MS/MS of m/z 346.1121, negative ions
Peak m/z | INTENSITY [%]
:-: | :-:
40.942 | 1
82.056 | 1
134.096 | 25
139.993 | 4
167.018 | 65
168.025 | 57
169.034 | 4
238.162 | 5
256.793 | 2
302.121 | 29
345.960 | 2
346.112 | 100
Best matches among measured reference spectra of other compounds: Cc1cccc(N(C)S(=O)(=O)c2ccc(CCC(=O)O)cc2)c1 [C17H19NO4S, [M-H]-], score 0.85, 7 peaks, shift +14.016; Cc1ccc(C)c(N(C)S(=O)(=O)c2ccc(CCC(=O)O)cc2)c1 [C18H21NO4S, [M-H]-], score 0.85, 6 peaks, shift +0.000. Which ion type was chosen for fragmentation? [M-H]-. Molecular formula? C18H21NO4S. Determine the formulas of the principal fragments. 302.121 C17H20NO2S-, 168.025 C8H8O2S-, 167.018 C8H7O2S-. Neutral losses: CO2 (carbon dioxide) to 302.121. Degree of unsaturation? 9. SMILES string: Cc1cc(C)cc(N(C)S(=O)(=O)c2ccc(CCC(=O)O)cc2)c1. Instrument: Bruker timsTOF Pro 2. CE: 20/40/60 eV combined. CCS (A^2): 187.5.
